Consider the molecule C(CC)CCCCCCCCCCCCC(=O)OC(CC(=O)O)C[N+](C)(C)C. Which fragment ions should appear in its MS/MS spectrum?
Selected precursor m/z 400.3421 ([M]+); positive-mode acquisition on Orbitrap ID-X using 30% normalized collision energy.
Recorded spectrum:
strong (>30%): 85.028
medium (5-30%): 60.081 400.344
weak (<5%): 144.102 341.270
